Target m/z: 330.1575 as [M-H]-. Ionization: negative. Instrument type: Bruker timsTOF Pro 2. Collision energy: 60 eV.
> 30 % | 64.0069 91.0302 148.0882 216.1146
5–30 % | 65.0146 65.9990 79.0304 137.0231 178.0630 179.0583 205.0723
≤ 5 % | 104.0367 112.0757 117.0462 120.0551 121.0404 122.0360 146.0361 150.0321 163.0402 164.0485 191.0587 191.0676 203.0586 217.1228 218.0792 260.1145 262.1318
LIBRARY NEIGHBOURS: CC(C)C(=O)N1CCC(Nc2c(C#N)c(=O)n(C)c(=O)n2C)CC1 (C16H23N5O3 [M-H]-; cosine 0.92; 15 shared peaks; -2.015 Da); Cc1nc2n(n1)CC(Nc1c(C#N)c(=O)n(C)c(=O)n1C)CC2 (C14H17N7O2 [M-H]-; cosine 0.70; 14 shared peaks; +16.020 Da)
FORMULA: C16H21N5O3
GROUPS: amide, nitrile, piperidine, pyrimidine
SMILES: Cn1c(NC2CCN(C(=O)C3CC3)CC2)c(C#N)c(=O)n(C)c1=O
